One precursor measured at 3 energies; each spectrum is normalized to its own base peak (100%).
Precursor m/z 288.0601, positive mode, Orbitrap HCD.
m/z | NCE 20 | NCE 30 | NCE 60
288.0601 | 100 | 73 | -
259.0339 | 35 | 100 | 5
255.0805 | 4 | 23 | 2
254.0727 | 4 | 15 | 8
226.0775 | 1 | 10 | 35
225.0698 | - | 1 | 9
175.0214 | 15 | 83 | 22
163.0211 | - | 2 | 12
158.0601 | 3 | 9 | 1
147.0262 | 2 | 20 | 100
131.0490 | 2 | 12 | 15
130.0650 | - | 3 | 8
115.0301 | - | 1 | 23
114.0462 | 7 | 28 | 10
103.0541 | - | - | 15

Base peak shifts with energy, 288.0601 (C14H11FN3OS+) first, then 147.0262 (C9H7S+) at the top of the ramp.
Q: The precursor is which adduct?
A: [M+H-H2O]+
Q: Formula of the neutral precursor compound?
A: C14H12FN3O2S
Q: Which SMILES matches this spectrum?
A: OC(CNc1ncc(F)cn1)c1ccc(-c2ccco2)s1
Q: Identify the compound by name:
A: 2-[(5-fluoropyrimidin-2-yl)amino]-1-[5-(furan-2-yl)thiophen-2-yl]ethan-1-ol
